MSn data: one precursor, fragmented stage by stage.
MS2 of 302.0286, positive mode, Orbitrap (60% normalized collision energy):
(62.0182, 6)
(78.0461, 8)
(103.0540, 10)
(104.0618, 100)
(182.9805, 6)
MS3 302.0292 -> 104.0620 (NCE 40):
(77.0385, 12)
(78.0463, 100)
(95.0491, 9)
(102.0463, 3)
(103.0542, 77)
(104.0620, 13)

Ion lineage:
C14H13BrN3+ -(C6H5BrN3)-> C8H8+
- Precursor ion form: [M+H]+
- Give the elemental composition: C14H12BrN3
- Give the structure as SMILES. N#Cc1cccnc1NCCc1ccc(Br)cc1
- State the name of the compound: 2-{[2-(4-bromophenyl)ethyl]amino}pyridine-3-carbonitrile
